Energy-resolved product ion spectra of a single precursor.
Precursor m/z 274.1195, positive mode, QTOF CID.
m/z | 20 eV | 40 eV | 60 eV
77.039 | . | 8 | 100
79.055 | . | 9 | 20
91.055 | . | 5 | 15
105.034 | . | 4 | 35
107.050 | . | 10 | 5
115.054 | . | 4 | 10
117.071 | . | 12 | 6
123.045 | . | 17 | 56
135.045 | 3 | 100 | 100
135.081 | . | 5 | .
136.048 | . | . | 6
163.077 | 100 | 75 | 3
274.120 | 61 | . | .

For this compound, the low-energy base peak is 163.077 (C10H11O2+) and the high-energy base peak is 135.045 (C8H7O2+).
Adduct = [M+H]+
Formula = C14H15N3O3
Smiles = Oc1cc(NCc2ccc3c(c2)OCCCO3)ncn1
Name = 6-{[(3,4-dihydro-2H-1,5-benzodioxepin-7-yl)methyl]amino}pyrimidin-4-ol
